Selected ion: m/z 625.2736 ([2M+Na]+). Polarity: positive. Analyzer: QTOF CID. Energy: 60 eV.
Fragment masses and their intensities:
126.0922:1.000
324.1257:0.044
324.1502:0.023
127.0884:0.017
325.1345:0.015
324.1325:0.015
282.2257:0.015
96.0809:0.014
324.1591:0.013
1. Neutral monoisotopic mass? 301.1426
2. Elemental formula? C16H19N3O3
3. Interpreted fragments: 126.0922 C7H12NO+
4. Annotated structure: Cn1cnc2cc(C(=O)OCCN3CCCCC3=O)ccc21
